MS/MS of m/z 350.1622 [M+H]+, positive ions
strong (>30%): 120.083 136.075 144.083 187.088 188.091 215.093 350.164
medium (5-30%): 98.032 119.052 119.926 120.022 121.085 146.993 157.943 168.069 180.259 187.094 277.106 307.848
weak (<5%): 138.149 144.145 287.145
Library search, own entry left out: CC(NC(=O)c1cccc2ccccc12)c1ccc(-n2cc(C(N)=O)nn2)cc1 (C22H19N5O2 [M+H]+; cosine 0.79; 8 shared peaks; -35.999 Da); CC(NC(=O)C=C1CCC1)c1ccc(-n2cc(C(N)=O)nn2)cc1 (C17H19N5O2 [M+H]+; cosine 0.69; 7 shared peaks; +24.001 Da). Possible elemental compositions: C18H24ClN3O2 (-2.2 ppm), C19H19N5O2 (+3.0 ppm), C13H27ClF3N3S (-4.9 ppm), C16H23N5O2S (-6.7 ppm); 53 CHNOPSFCl formulas within 10 ppm. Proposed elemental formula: C19H19N5O2. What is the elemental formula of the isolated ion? C19H20N5O2+. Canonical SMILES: n1(-c2ccc(C(C)NC(=O)c3ccccc3C)cc2)cc(C(N)=O)nn1. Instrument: Bruker timsTOF Pro 2. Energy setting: 20 eV. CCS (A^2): 213.2.
